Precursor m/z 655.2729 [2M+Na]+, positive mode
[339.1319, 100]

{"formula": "C17H20N2O4", "fragments": "339.1319 C17H20N2NaO4+", "instrument": "Bruker timsTOF Pro 2", "collision_energy": "20 eV", "ccs": "243.8"}
